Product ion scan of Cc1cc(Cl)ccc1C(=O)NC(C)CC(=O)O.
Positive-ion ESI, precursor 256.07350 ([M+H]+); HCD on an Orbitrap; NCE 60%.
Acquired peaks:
strong (>30%): 125.01511 153.01006
medium (5-30%): 89.03834
weak (<5%): 98.99939 141.01015 143.02583
